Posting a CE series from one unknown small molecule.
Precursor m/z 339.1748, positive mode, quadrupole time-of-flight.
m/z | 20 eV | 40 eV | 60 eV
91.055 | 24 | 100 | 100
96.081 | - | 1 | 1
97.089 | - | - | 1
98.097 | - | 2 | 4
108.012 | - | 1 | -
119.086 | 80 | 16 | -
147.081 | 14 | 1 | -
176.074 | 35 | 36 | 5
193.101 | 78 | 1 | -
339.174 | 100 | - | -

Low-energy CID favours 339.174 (C17H27N2O3S+), whereas high-energy CID favours 91.055 (C7H7+).
{"adduct": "[M+H]+", "fragments": "176.074 C7H14NO2S+, 147.081 C10H11O+, 119.086 C9H11+, 91.055 C7H7+", "formula": "C17H26N2O3S", "smiles": "CC(Cc1ccccc1)C(=O)NCC1CCN(S(C)(=O)=O)CC1"}
